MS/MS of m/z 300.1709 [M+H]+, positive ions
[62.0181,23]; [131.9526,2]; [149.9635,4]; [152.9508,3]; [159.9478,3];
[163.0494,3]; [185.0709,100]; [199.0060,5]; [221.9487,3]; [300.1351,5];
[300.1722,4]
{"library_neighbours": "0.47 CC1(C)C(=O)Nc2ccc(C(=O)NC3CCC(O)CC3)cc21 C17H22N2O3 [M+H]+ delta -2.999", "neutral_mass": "299.1634", "formula": "C17H21N3O2", "fragments": "185.0709 C11H9N2O+", "instrument": "Orbitrap ID-X", "collision_energy": "30% (normalized)"}
